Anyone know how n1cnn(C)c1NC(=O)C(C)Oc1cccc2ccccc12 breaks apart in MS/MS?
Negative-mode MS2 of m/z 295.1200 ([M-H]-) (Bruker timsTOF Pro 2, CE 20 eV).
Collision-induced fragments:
SMALL PEAKS, 0-5%:
97.052 [C3H5N4-],98.036
MID-SIZE PEAKS, 5-30%:
151.063 [C6H7N4O-],223.099 [C13H11N4-]
BIG PEAKS, 30-100%:
143.050 [C10H7O-],295.120 [C16H15N4O2-]
